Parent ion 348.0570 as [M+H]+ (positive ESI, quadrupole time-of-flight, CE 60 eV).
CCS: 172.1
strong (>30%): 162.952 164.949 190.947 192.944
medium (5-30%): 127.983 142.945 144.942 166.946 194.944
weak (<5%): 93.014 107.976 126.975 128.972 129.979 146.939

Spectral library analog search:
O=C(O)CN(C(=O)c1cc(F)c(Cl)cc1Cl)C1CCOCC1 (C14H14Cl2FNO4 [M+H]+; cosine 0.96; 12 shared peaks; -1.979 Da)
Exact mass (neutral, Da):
347.0491
Assigned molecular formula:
C15H16Cl2FNO3
For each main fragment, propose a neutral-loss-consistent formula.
190.947 C7H2Cl2FO+; 162.952 C6H2Cl2F+; 142.945 C6HCl2+; 127.983 C6H2ClF+; 126.975 C6HClF+
Connectivity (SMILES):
c1c(F)c(Cl)cc(Cl)c1C(=O)N1CCCC(C(=O)OCC)C1
